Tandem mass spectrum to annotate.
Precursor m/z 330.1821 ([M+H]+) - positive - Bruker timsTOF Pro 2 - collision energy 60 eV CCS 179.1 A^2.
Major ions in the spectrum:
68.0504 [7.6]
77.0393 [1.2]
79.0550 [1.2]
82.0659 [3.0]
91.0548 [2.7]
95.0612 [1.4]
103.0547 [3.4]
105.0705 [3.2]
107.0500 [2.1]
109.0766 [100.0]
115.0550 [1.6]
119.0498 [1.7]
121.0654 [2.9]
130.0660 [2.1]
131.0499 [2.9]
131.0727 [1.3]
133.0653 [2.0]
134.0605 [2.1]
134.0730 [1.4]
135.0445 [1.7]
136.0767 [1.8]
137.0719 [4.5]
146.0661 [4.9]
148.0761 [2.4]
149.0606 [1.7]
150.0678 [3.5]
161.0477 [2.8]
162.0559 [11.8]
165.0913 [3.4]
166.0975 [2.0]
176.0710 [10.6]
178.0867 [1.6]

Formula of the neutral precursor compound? C18H23N3O3
Any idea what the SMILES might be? COc1cc2c(cc1OC)CN(C(=O)Cc1cn(C)nc1C)CC2
